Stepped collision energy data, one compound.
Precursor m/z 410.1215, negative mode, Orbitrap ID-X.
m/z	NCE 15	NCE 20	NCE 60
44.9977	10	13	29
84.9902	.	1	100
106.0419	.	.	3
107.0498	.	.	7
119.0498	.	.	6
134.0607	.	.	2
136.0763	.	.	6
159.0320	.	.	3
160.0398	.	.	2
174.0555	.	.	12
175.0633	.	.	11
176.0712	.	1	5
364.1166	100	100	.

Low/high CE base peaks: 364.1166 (C19H17F3NO3-) / 84.9902 (CF3O-).
{"adduct": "[M+HCOO]-", "fragments": "364.1166 C19H17F3NO3-; 175.0633 C10H9NO2-; 174.0555 C10H8NO2-; 84.9902 CF3O-", "formula": "C19H18F3NO3", "smiles": "CN(Cc1cccc(O)c1)C(=O)C1CC1c1ccccc1OC(F)(F)F"}
